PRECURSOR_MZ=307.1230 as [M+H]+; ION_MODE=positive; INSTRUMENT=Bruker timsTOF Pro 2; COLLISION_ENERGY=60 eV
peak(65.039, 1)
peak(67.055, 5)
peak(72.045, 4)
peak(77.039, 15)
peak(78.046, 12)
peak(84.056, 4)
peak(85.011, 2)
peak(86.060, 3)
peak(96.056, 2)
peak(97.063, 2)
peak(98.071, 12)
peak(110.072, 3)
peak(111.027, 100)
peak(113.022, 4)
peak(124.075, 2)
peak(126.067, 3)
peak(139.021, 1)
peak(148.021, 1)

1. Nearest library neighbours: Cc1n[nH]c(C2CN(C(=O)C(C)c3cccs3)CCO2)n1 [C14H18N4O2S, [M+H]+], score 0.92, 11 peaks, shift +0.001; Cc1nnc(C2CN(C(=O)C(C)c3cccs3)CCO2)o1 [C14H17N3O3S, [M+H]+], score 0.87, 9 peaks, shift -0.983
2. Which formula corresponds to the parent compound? C14H18N4O2S
3. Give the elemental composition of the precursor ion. C14H19N4O2S+
4. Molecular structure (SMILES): Cc1n[nH]c(C2CN(C(=O)Cc3ccc(C)s3)CCO2)n1
